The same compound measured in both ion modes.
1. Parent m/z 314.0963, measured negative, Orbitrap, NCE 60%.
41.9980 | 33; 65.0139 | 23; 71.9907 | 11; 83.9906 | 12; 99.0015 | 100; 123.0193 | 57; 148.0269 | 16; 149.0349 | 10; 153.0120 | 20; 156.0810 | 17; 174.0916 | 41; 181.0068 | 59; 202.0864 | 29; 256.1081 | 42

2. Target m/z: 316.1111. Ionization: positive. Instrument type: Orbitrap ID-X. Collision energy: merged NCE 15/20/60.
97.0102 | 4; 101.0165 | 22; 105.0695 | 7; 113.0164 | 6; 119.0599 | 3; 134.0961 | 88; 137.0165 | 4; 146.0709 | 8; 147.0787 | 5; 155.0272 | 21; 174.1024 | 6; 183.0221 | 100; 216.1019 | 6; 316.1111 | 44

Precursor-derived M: 315.1036 from 314.0963 as [M-H]-; 315.1038 from 316.1111 as [M+H]+.
FORMULA	C16H17N3O2S
FRAGMENTS	from the [M+H]+ precursor, 183.0221 C7H7N2O2S+, 155.0272 C6H7N2OS+, 134.0961 C9H12N+, 105.0695 C8H9+, 101.0165 C3H5N2S+
SMILES	Cc1ccc(N2CC(C(=O)Nc3nccs3)CC2=O)c(C)c1
